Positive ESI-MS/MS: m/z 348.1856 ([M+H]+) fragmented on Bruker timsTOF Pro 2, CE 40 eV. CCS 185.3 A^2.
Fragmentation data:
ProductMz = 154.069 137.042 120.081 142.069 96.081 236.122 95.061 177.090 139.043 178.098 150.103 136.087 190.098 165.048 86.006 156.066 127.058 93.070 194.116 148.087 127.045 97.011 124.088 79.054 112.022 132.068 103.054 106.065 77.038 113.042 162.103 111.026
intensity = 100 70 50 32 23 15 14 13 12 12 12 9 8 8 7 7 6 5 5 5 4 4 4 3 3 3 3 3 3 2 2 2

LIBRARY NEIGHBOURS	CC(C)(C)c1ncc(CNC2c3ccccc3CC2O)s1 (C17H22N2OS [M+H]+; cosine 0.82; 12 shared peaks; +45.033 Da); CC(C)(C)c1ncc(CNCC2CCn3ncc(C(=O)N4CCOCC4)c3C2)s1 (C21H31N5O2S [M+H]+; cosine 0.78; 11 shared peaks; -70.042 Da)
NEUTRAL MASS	347.1780
CANDIDATE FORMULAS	C17H25N5OS (+1.0 ppm), C11H27F2N5O3S (-5.6 ppm), C13H27F2NO7 (+8.0 ppm); 36 CHNOPSFCl formulas within 10 ppm
FORMULA	C17H25N5OS
FRAGMENTS	154.069 C8H12NS+; 137.042 C8H9S+; 120.081 C8H10N+
SMILES	Cn1cc(C2NC(=O)CCC2NCc2cnc(C(C)(C)C)s2)cn1
